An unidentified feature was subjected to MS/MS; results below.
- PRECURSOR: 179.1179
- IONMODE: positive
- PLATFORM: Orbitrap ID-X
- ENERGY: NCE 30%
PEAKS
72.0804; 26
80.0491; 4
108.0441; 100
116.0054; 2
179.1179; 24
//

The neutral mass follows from [M+H]+ as 179.1179 - 1.0073 = 178.1106 Da.
One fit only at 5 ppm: C10H14N2O (error +0.1 ppm, ring plus double bond equivalents 5).
My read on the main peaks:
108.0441 C6H6NO+, loss of C4H9N
80.0491 C5H6N+, loss of C5H9NO
72.0804 C4H10N+, loss of C6H5NO
Fragments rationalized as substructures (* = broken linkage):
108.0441 *C(=O)c1cccnc1
80.0491 *c1cccnc1
72.0804 *N(CC)CC
Can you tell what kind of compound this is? Pyridinecarboxylic acids and derivatives
The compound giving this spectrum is Nikethamide, C10H14N2O, SMILES CCN(CC)C(=O)c1cccnc1.
